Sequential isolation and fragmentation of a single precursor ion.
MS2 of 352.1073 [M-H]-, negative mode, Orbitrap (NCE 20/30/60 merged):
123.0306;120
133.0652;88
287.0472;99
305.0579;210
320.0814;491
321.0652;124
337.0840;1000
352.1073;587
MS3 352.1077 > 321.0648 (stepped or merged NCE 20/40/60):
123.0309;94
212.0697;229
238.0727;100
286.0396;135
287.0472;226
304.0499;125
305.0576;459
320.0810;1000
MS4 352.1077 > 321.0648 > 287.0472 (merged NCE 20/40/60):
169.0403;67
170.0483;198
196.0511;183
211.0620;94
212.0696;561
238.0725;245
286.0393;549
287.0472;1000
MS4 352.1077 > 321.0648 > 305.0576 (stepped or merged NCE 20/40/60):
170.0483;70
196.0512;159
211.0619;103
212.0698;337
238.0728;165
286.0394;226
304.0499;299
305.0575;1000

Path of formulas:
C14H18N5O4S- -(CH5N)-> C13H13N4O4S-
- Identify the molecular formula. C14H19N5O4S
- SMILES: NS(=O)(=O)c1cc(Oc2cnc(N)nc2N)c(C(C)C)cc1OC
- What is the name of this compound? Gefapixant
